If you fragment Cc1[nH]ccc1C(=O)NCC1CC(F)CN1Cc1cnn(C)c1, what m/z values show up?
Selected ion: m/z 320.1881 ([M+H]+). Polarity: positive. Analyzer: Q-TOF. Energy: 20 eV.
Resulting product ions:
peak 95.061 1.00
peak 108.045 0.07 C6H6NO+
peak 145.078 0.02 C6H10FN2O+
peak 176.119 0.23 C10H14N3+
peak 202.098 0.60 C11H12N3O+
peak 213.152 0.12 C10H18FN4+
peak 224.119 0.02 C11H15FN3O+
peak 238.136 0.08 C12H17FN3O+
peak 320.189 0.64 C16H23FN5O+
Ion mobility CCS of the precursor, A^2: 175.2
